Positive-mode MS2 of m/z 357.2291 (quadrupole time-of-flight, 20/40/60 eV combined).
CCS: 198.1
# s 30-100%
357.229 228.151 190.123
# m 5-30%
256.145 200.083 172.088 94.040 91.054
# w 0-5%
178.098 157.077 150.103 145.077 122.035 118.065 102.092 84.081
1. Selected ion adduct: [M+H]+
2. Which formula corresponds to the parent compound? C20H28N4O2
3. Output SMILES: C(C(=O)Nc1cnn(CC(C)C)c1)(c1ccccc1)N1CCC(O)CC1
